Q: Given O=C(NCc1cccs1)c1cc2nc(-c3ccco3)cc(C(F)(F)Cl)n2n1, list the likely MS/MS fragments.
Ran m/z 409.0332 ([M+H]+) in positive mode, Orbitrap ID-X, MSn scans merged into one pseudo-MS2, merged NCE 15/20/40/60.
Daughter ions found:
44.9794 19
53.0386 37
68.9794 4
97.0106 100
